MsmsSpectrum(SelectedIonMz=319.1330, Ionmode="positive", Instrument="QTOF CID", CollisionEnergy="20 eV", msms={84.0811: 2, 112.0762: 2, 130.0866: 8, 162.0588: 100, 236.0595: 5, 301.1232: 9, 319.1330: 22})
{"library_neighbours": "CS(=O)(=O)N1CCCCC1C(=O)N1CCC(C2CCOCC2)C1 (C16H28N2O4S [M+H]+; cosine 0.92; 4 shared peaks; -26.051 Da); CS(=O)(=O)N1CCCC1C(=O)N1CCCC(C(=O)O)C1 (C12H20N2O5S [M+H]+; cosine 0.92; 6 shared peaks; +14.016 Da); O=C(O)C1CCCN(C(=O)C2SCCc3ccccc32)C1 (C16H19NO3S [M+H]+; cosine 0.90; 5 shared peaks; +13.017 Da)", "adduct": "[M+H]+", "neutral_mass": "318.1249", "formula": "C13H22N2O5S", "precursor_ion": "C13H23N2O5S+", "smiles": "CS(=O)(=O)N1CCCCC1C(=O)N1CCCC(C(=O)O)C1"}
